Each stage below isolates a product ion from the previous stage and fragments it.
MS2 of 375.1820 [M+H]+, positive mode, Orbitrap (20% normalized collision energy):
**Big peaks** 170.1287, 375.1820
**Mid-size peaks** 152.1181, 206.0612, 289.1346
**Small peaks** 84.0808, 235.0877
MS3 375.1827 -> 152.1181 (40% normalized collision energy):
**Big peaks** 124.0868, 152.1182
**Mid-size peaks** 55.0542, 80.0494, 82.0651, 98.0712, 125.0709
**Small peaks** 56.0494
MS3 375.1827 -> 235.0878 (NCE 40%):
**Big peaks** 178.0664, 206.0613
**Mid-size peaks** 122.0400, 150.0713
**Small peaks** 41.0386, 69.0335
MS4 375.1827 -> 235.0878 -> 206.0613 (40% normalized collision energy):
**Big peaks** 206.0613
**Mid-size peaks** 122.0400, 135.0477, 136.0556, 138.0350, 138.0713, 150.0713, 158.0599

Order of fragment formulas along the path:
C19H24FN4O3+ -(C11H10FNO3)-> C8H14N3+
C19H24FN4O3+ -(C7H12N2O)-> C12H12FN2O2+ -(CH3N)-> C11H9FNO2+
- What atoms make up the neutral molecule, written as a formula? C19H23FN4O3
- Structure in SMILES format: O=C(C1CCN(c2ccc(F)cc2)C1=O)N1CCC(N2CCNC2=O)CC1
